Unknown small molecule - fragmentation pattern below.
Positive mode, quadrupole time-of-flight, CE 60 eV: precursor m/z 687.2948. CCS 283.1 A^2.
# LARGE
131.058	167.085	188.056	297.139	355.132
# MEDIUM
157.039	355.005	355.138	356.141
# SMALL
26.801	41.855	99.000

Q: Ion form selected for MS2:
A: [2M+Na]+
Q: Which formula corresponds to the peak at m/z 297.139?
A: C21H17N2+
Q: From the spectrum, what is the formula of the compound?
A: C21H20N2O2
Q: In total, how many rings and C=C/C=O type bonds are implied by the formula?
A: 13
Q: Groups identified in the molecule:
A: amide, benzene ring, pyridine
Q: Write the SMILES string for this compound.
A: Cc1ccnc(NC(=O)COC(c2ccccc2)c2ccccc2)c1
